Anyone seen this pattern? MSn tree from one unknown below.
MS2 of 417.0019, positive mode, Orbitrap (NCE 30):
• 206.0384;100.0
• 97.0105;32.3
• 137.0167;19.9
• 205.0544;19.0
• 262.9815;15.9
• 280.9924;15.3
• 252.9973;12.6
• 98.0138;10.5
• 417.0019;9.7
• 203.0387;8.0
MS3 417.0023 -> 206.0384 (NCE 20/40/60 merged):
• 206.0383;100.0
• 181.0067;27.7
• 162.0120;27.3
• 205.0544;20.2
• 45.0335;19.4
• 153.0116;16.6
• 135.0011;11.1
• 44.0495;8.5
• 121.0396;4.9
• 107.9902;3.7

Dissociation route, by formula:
C17H14BrN4O2S+ -(C8H6BrNO)-> C9H8N3OS+
Question: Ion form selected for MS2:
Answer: [M+H]+
Question: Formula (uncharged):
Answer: C17H13BrN4O2S
Question: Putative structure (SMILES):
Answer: O=C1NCCN(C(=O)c2nc3cccnc3s2)C1c1cccc(Br)c1
Question: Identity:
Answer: 3-(3-bromophenyl)-4-{[1,3]thiazolo[5,4-b]pyridine-2-carbonyl}piperazin-2-one
